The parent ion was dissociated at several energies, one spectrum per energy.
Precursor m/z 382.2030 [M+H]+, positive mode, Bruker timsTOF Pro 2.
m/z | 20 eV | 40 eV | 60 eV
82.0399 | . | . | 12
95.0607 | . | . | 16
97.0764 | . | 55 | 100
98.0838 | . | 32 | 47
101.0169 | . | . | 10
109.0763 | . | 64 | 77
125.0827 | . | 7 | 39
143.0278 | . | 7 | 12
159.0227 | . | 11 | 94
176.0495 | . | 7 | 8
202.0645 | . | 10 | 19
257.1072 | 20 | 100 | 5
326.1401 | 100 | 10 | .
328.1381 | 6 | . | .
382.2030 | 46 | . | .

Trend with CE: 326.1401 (C12H20N7O2S+) dominant early, 97.0764 (C5H9N2+) dominant late.
Q: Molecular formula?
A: C16H27N7O2S
Q: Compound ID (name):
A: 1-[(1-tert-butyl-1H-1,2,4-triazol-5-yl)methyl]-4-[(1,2-dimethyl-1H-imidazol-4-yl)sulfonyl]piperazine
Q: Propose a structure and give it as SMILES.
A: Cc1nc(S(=O)(=O)N2CCN(Cc3ncnn3C(C)(C)C)CC2)cn1C
